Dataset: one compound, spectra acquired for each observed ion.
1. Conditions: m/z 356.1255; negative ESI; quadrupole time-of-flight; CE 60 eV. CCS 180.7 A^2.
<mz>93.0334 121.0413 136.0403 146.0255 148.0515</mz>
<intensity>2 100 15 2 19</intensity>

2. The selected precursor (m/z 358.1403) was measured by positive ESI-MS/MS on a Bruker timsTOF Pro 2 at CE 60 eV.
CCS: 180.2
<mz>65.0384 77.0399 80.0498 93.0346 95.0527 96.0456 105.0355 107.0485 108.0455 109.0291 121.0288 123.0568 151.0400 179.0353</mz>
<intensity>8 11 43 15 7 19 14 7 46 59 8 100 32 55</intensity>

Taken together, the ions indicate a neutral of 357.1328 from 356.1255 as [M-H]-; 357.1330 from 358.1403 as [M+H]+.
Q: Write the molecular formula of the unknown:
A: C18H19N3O5
Q: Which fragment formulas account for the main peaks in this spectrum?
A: from the [M+H]+ precursor, 179.0353 C9H7O4+, 151.0400 C8H7O3+, 123.0568 C6H7N2O+, 108.0455 C6H6NO+, 93.0346 C6H5O+
Q: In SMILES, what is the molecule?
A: C(=O)(O)COc1cccc(C(=O)N2CCc3ncnc(OCC)c3C2)c1
